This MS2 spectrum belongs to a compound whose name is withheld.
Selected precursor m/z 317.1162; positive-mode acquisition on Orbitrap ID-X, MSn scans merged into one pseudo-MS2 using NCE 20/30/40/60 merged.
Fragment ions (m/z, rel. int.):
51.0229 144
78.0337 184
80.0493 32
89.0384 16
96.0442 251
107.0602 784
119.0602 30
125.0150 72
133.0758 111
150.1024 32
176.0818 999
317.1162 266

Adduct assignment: [M+H]+. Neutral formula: C16H17ClN4O. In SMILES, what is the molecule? C1C(NC(=O)NCc2ccc(Cl)cc2)CN1c1ccccn1.
